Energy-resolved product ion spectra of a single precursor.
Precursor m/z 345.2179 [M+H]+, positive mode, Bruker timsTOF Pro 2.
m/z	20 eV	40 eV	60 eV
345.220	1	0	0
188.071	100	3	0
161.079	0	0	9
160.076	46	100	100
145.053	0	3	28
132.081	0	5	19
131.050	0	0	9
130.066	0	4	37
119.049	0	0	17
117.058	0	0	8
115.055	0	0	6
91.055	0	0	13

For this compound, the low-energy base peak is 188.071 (C11H10NO2+) and the high-energy base peak is 160.076 (C10H10NO+).
Fragments	188.071 C11H10NO2+, 160.076 C10H10NO+, 145.053 C9H7NO+, 132.081 C9H10N+, 130.066 C9H8N+, 119.049 C8H7O+, 91.055 C7H7+
Formula	C20H28N2O3
Smiles	CCC1(CC)C(NC(=O)CN2CCc3ccccc3C2=O)CC1OC
Name	N-(2,2-diethyl-3-methoxycyclobutyl)-2-(1-oxo-1,2,3,4-tetrahydroisoquinolin-2-yl)acetamide
